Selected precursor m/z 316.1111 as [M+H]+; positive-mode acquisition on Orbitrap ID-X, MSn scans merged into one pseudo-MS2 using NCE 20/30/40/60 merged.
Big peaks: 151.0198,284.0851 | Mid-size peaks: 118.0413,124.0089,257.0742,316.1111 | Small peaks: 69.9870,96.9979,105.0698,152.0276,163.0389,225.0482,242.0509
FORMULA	C16H17N3O2S
FRAGMENTS	284.0851 C15H14N3OS+, 152.0276 C6H6N3S+, 151.0198 C6H5N3S+, 118.0413 C8H6O+
RDBE	10
SMILES	COc1ccccc1C(CNc1ncnc2ccsc12)OC
